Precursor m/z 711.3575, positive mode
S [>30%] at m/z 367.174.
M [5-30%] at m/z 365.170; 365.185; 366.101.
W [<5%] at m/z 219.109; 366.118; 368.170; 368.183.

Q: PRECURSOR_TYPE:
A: [2M+Na]+
Q: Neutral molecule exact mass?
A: 344.1848
Q: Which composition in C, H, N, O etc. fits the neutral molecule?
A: C18H24N4O3
Q: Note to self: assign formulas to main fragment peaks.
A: 367.174 C18H24N4NaO3+
Q: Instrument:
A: Bruker timsTOF Pro 2
Q: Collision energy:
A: 40 eV
Q: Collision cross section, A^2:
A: 263.8
